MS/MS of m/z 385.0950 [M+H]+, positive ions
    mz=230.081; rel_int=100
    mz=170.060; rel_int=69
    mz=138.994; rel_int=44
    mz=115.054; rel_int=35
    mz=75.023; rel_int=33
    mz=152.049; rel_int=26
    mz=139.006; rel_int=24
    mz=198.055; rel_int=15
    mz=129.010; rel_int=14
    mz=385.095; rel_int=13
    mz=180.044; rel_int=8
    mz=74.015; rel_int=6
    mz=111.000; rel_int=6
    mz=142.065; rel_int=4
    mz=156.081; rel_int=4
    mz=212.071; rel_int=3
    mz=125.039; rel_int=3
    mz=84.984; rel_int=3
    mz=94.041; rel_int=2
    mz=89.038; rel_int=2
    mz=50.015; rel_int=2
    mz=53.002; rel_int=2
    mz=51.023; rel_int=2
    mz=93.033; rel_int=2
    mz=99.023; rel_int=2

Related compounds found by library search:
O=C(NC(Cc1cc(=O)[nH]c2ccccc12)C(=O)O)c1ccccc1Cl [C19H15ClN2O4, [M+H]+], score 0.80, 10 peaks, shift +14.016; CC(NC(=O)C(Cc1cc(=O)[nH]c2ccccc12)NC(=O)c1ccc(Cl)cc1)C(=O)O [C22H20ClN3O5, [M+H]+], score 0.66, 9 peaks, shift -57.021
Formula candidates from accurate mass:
C20H17ClN2O4 (+0.1 ppm), C8H20ClF3N8S2 (-4.1 ppm), C18H22ClO5P (-4.2 ppm), C19H22Cl2O4 (-4.7 ppm); 87 CHNOPSFCl formulas within 5 ppm
What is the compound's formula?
C20H17ClN2O4
Compound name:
Rebamipide methyl ester
In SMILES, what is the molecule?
COC(=O)C(Cc1cc(=O)[nH]c2ccccc12)NC(=O)c1ccc(Cl)cc1
Which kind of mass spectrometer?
Orbitrap ID-X, MSn scans merged into one pseudo-MS2
Collision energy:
stepped or merged NCE 20/30/40/60
